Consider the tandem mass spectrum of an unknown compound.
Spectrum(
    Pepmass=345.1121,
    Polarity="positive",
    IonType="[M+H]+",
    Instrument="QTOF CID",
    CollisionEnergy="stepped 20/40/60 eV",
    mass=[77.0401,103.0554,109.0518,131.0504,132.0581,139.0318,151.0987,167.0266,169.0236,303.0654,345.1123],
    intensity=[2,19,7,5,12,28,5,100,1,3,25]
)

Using [M+H]+, the arithmetic 345.1121 - 1.0073 gives 344.1048 Da for M.
At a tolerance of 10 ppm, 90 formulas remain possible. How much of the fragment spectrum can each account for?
C10H17ClN10S +0.4 ppm, 99%
C12H14F2N6O4 +1.1 ppm, 100%
C14H20N2O6S +1.8 ppm, 100%
C15H16N6O2S -2.1 ppm, 99%
C17H17ClN4O2 +2.4 ppm, 99%
While C17H17ClN4O2 and C12H14F2N6O4 explain an equal share of the peaks, the assignment goes to C17H17ClN4O2 (+2.4 ppm, RDBE 11).
Top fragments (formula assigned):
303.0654 C14H12ClN4O2+, loss of propene (C3H6)
167.0266 C9H8ClO+, loss of C8H10N4O
151.0987 C7H11N4+, loss of C10H7ClO2
139.0318 C8H8Cl+, loss of C9H10N4O2
131.0504 C9H7O+, loss of C8H11ClN4O
103.0554 C8H7+, loss of C9H11ClN4O2
Fragment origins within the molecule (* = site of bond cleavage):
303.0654 *n1cc(C#N)c(NC(=O)C2CCOc3ccc(Cl)cc32)n1
167.0266 *C1CCOc2ccc(Cl)cc21
151.0987 *Nc1nn(C(C)C)cc1C#N
131.0504 *c1ccc2c(c1)C(*)CCO2
Structure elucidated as CC(C)n1cc(C#N)c(NC(=O)C2CCOc3ccc(Cl)cc32)n1; its formula is C17H17ClN4O2.
